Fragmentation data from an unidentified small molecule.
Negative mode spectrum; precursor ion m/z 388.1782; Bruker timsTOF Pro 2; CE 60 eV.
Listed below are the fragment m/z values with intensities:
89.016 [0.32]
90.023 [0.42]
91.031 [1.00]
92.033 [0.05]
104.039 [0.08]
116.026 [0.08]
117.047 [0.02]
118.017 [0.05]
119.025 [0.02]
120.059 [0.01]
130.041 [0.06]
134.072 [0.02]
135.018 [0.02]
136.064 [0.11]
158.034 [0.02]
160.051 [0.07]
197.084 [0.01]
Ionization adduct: [M-H]-
Neutral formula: C22H23N5O2
Please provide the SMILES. Cc1nn(Cc2ccccc2)c(C)c1C1COCCN1C(=O)c1ccc(C#N)[nH]1
